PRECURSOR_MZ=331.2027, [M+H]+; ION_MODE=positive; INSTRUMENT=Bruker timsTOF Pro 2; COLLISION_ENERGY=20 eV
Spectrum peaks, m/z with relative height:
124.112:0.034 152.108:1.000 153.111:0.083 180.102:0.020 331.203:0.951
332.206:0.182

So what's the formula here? C19H26N2O3. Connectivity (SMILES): CCN(C(=O)C1CCN(C2CC2)CC1)c1ccccc1C(=O)OC. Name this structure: methyl 2-(N-ethyl-1-cyclopropylpiperidine-4-amido)benzoate.
